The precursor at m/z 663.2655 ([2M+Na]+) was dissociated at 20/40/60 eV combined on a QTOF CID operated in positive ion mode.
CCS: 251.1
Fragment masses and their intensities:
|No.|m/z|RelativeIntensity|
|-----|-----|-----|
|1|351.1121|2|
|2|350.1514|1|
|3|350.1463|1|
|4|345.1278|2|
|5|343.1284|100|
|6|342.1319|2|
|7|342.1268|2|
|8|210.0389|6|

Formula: C17H16N6O
Fragments: 343.1284 C17H16N6NaO+; 210.0389 C8H5N5NaO+
Smiles: O=C(Nc1cnn(-c2ncccn2)c1)NC1CCc2ccccc21
